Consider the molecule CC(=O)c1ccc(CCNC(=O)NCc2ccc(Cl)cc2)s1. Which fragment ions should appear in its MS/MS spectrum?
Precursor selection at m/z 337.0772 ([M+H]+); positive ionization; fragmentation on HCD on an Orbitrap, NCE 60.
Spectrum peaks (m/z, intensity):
* mz[125.0150] = 100 C7H6Cl+
* mz[43.0176] = 16 C2H3O+
* mz[153.0367] = 14 C8H9OS+
* mz[111.0260] = 10 C6H7S+
* mz[89.0382] = 2 C7H5+
